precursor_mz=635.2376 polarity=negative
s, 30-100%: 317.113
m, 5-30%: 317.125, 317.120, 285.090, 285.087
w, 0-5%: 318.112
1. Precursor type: [2M-H]-
2. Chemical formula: C16H18N2O5
3. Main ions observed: 317.113 C16H17N2O5-; 285.087 C15H13N2O4-
4. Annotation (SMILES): c1ccc(NC(=O)C2CC=CCC2C(=O)O)cc1NC(=O)OC
5. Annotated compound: 6-({3-[(methoxycarbonyl)amino]phenyl}carbamoyl)cyclohex-3-ene-1-carboxylic acid
6. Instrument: Bruker timsTOF Pro 2
7. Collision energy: 20 eV
8. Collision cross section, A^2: 234.2
